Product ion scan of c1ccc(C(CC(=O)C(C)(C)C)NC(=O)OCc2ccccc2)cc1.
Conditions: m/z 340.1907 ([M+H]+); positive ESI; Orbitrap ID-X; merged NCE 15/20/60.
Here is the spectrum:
43.018 3
57.070 78
91.054 100
179.086 2
189.127 21
193.122 3
196.112 14
240.102 6
